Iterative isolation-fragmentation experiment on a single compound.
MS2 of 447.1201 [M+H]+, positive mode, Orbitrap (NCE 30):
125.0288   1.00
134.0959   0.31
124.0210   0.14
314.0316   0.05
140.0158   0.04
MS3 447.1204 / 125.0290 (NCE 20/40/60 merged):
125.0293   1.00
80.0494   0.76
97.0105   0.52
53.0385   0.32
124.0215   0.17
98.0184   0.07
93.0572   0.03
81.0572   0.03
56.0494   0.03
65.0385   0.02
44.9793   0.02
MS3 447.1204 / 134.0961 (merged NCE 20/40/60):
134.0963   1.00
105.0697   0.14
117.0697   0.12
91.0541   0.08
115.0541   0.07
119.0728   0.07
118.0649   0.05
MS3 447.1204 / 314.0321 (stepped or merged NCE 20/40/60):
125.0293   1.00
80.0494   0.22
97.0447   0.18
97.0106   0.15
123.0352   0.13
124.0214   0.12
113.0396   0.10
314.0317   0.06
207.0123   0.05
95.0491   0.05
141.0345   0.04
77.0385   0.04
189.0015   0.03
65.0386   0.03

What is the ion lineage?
C22H24FN2O3S2+, minus C16H17FNO3S gives C6H7NS+
C22H24FN2O3S2+, minus C13H12FNO3S2 gives C9H12N+
C22H24FN2O3S2+, minus C9H11N gives C13H13FNO3S2+
1. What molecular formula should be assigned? C22H23FN2O3S2
2. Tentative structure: COc1ccc(F)cc1S(=O)(=O)NCC(c1cccs1)N1CCc2ccccc2C1
